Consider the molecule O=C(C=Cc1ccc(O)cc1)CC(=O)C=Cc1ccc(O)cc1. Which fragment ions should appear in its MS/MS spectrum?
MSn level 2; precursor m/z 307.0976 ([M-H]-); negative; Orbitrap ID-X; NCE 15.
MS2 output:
s, 30-100%: 119.050 [C8H7O-] 143.050 [C10H7O-] 187.040 [C11H7O3-] 307.097 [C19H15O4-]
m, 5-30%: 145.030 [C9H5O2-]
